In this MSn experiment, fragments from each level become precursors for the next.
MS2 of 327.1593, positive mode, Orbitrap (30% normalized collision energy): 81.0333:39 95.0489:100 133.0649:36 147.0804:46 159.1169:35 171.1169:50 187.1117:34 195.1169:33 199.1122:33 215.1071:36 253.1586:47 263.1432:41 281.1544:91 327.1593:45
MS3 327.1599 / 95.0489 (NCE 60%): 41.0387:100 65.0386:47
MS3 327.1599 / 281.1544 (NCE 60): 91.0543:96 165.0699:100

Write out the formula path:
C20H23O4+, minus C14H16O3 gives C6H7O+
C20H23O4+, minus CH2O2 gives C19H21O2+
1. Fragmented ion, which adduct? [M+H-2H2O]+
2. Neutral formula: C20H26O6
3. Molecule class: Terpene lactones
4. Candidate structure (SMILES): CC1CC(O)C2(CO)C(CO)=CCCC2C12CC(c1ccoc1)OC2=O
